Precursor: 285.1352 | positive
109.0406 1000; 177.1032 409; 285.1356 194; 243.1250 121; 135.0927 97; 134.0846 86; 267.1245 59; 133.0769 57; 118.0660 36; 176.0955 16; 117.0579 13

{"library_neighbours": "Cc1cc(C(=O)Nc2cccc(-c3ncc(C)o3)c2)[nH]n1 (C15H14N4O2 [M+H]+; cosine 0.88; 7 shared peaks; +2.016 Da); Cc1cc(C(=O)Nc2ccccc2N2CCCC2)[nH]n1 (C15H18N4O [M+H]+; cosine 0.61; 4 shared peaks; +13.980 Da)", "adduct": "[M+H]+", "formula": "C15H16N4O2", "precursor_ion": "C15H17N4O2+", "fragments": "267.1245 C15H15N4O+; 243.1250 C13H15N4O+; 177.1032 C10H13N2O+; 135.0927 C8H11N2+; 134.0846 C8H10N2+; 133.0769 C8H9N2+; 118.0660 C8H8N+; 109.0406 C5H5N2O+", "smiles": "C1CN(C(C)=O)c2ccc(NC(=O)c3cc(C)n[nH]3)cc21", "instrument": "Bruker timsTOF Pro 2", "collision_energy": "stepped 20/40/60 eV", "ccs": "170.7"}
